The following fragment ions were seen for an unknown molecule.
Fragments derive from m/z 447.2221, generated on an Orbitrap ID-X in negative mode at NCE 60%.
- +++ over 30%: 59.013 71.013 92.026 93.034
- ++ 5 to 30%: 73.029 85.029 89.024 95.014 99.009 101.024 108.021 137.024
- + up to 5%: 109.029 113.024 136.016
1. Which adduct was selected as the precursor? [M-H]-
2. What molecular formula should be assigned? C21H36O10
3. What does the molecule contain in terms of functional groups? alcohol; glycoside; prenyl
4. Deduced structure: CC(C)=CCCC(C)=CCOC1OC(COC2OCC(O)(CO)C2O)C(O)C(O)C1O
